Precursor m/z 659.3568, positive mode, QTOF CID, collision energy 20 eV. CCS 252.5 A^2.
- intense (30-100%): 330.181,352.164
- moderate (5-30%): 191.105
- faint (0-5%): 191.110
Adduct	[2M+H]+
Formula	C18H23N3O3
Precursor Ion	C36H47N6O6+
Smiles	C=CCc1cc(CNC(=O)c2cnn(C)c2C)cc(OC)c1OC
